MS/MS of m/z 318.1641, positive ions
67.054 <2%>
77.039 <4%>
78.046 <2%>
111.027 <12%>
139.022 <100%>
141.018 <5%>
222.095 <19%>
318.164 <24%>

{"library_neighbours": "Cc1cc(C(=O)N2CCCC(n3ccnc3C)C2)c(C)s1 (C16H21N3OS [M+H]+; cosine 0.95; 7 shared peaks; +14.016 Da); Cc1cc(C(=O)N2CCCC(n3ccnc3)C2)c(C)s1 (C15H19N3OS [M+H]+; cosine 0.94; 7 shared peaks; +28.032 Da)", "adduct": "[M+H]+", "formula": "C17H23N3OS", "precursor_ion": "C17H24N3OS+", "rdbe": "8", "smiles": "CCc1nccn1C1CCCN(C(=O)c2cc(C)sc2C)C1", "instrument": "Bruker timsTOF Pro 2", "collision_energy": "stepped 20/40/60 eV", "ccs": "178.4"}
